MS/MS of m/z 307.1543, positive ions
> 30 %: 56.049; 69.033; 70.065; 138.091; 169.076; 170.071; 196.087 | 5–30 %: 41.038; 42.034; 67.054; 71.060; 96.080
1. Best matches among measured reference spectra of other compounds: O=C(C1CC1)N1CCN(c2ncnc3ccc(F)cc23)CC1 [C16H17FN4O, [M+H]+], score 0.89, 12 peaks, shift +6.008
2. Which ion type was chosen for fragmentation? [M+H]+
3. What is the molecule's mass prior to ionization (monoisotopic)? 306.1481
4. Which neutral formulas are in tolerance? C13H18F4N4 (+0.9 ppm), C10H22N6O3S (-1.3 ppm), C18H18N4O (-3.4 ppm); 13 CHNOPSFCl formulas within 5 ppm
5. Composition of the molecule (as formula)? C18H18N4O
6. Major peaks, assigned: 196.087 C12H10N3+; 170.071 C10H8N3+; 169.076 C11H9N2+; 138.091 C8H12NO+; 70.065 C4H8N+; 69.033 C4H5O+; 56.049 C3H6N+; 41.038 C3H5+
7. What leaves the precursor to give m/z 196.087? C6H9NO
8. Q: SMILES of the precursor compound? N#Cc1cnc2ccccc2c1N1CCN(C(=O)C2CC2)CC1
9. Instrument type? Orbitrap ID-X
10. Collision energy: NCE 60
